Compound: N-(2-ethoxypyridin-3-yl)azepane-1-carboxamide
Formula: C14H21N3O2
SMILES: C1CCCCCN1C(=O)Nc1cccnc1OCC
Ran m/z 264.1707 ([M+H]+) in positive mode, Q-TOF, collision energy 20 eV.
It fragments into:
83.0864 33
98.0970 37
100.1127 545
126.0918 516
137.0352 999
165.0666 988
218.1298 225
236.1401 50
264.1712 889
Collision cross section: 163.8
